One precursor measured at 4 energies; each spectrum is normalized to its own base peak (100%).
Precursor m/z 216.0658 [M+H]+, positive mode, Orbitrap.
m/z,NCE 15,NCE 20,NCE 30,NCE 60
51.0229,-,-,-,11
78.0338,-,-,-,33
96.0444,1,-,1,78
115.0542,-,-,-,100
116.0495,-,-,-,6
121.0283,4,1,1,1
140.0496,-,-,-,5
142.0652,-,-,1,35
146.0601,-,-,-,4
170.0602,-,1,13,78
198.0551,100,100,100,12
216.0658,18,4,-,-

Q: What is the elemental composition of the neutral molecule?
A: C12H9NO3
Q: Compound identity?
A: 2-(pyridin-2-yloxy)benzoic acid
Q: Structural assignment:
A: O=C(O)c1ccccc1Oc1ccccn1
